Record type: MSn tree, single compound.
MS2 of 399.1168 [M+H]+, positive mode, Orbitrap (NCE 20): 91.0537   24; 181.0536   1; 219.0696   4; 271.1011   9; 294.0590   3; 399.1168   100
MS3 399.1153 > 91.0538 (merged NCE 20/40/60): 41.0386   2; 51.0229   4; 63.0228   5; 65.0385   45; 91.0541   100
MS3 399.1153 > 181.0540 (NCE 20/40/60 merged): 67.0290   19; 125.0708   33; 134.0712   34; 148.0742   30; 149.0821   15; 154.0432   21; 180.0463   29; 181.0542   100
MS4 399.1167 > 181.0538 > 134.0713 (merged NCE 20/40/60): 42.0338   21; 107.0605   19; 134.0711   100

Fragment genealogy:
C17H19N8S2+ -(C10H12N8S2)-> C7H7+
C17H19N8S2+ -(C10H10N4S)-> C7H9N4S+ -(HNS)-> C7H8N3+
Question: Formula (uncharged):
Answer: C17H18N8S2
Question: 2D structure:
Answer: Cc1cc(C)n2nc(SCc3nnc(SCc4ccccc4)n3N)nc2n1
